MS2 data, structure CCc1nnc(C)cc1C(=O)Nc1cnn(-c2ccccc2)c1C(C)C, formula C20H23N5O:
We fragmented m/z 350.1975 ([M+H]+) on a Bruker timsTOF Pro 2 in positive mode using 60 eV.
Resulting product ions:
{"m_z": [77.040, 80.051, 91.055, 94.053, 95.061, 104.051, 107.062, 108.069, 116.050, 117.058, 121.077, 123.092, 131.061, 133.077, 143.061, 146.097, 149.072, 160.089, 162.067, 186.067], "abundance": [19, 6, 9, 4, 3, 17, 4, 25, 3, 3, 100, 12, 4, 3, 5, 6, 14, 3, 3, 10]}
Ion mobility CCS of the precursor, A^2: 186.8
